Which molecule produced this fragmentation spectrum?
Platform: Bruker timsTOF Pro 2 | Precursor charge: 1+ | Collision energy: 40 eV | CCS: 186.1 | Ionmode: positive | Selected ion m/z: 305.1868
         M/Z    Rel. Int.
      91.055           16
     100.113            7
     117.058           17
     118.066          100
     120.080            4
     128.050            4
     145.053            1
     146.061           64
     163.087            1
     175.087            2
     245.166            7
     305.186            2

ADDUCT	[M+H]+
FORMULA	C17H24N2O3
SMILES	CCC(CC)C(NC(=O)C1CC1c1cccnc1)C(=O)OC
